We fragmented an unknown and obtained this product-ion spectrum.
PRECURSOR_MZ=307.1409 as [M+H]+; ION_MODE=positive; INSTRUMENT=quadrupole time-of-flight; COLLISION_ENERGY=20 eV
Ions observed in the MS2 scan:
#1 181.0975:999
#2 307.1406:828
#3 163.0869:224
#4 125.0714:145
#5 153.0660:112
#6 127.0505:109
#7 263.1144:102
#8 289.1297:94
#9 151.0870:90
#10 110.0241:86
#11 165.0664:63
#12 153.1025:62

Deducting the [M+H]+ adduct from the precursor gives 307.1409 - 1.0073 = 306.1336 Da.
Against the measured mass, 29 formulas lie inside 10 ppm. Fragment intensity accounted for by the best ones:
C14H18N4O4 +2.7 ppm, 100%
C9H19ClN8O2 +5.5 ppm, 86%
C13H21F2N2O2P +9.0 ppm, 91%
C9H16F2N8O2 -9.2 ppm, 91%
Fragment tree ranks C14H18N4O4 first (+2.7 ppm, RDBE 8).
Major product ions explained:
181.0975 C9H13N2O2+, loss of C5H6N2O2
163.0869 C9H11N2O+, loss of C5H8N2O3
153.0660 C7H9N2O2+, loss of C7H10N2O2
127.0505 C5H7N2O2+, loss of C9H12N2O2
125.0714 C6H9N2O+, loss of C8H10N2O3
Rough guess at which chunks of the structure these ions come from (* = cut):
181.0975 *C1COCC1Oc1cnn(CC)c1
127.0505 *NC(=O)c1cc(C)on1
125.0714 *C(*)Oc1cnn(CC)c1
The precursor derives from N-[(3S,4S)-4-[(1-ethyl-1H-pyrazol-4-yl)oxy]oxolan-3-yl]-5-methyl-1,2-oxazole-3-carboxamide (C14H18N4O4), SMILES CCn1cc(OC2COCC2NC(=O)c2cc(C)on2)cn1.
